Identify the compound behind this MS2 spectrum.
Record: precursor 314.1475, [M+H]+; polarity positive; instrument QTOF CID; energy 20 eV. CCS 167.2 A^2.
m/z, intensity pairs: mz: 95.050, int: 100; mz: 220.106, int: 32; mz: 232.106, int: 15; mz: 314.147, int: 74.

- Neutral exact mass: 313.1402
- Top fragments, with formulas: 232.106 C10H13F3N3+, 220.106 C9H13F3N3+, 95.050 C6H7O+
- m/z 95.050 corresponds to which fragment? C6H7O+
- Formula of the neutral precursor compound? C15H18F3N3O
- Annotated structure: Cc1ccc(CNCC2CCc3nc(C(F)(F)F)cn3C2)o1
